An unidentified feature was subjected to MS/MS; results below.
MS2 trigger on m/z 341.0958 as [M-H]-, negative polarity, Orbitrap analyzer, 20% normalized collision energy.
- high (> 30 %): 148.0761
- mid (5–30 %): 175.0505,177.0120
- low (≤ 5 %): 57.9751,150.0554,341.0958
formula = C18H18N2O3S
smiles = COC(=O)c1ccccc1NC(=S)NC(=O)CCc1ccccc1
